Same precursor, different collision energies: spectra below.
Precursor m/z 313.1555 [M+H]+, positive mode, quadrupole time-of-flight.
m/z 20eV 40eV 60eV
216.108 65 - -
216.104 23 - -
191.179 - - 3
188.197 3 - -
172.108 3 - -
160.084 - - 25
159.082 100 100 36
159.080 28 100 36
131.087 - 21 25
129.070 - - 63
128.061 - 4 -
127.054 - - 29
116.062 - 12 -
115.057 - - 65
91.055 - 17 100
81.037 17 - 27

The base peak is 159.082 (C11H11O+) when the collision energy is low and 91.055 (C7H7+) when it is high.
{"fragments": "216.104 C13H14NO2+, 159.082 C11H11O+, 159.080 C11H11O+, 131.087 C10H11+, 129.070 C10H9+, 127.054 C10H7+, 116.062 C9H8+, 115.057 C9H7+", "formula": "C18H20N2O3", "smiles": "O=C(CNC(=O)c1ccc2c(c1)CCCC2)NCc1ccco1"}
